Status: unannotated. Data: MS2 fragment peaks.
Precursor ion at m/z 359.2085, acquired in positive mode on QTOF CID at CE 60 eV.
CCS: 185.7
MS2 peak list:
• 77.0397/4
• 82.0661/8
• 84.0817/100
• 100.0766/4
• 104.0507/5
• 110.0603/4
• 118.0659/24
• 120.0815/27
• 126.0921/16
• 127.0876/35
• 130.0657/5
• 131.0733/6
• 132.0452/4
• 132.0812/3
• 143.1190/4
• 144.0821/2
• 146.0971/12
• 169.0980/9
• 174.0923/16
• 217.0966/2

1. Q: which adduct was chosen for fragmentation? [M+H]+
2. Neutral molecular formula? C19H26N4O3
3. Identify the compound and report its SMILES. CC(=O)NC1CCCN(C(=O)NC2CC(C)N(c3ccccc3)C2=O)C1
